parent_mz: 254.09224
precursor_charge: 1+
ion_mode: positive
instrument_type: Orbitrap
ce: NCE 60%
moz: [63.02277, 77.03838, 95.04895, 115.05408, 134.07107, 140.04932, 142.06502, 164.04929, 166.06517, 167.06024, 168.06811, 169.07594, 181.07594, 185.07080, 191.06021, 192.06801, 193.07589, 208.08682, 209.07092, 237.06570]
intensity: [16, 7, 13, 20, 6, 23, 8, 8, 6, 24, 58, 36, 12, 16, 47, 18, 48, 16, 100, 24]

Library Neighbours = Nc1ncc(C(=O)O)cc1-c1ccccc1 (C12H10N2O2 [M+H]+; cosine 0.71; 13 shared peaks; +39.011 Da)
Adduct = [M+H]+
Formula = C14H11N3O2
Fragments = 237.06570 C14H9N2O2+; 208.08682 C13H10N3+; 193.07589 C13H9N2+; 192.06801 C13H8N2+; 191.06021 C13H7N2+
Smiles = Cc1nn(-c2ccccc2)c2ncc(C(=O)O)cc12
